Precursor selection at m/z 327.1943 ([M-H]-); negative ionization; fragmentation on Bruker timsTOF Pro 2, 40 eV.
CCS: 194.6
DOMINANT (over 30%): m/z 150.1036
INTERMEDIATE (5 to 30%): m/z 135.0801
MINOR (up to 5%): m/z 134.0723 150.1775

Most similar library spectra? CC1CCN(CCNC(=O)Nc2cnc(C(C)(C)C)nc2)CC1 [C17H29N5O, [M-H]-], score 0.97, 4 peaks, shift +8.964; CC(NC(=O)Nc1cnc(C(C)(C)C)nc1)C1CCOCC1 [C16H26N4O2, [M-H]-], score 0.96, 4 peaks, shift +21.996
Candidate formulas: C17H24N6O (+1.3 ppm), C16H28F4O2 (-2.9 ppm), C19H30F2S (-6.3 ppm), C13H30ClFN4O2 (-7.8 ppm), C10H29N6O4P (+8.5 ppm); 25 CHNOPSFCl formulas within 10 ppm
What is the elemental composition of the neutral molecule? C17H24N6O
Annotate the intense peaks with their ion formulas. 150.1036 C8H12N3-
Double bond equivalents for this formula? 9
Can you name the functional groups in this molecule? urea, pyridine, pyrimidine
Which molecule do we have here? 1-(2-tert-butylpyrimidin-5-yl)-3-{[2-(dimethylamino)pyridin-3-yl]methyl}urea
What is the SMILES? CC(C)(C)c1ncc(NC(=O)NCc2cccnc2N(C)C)cn1
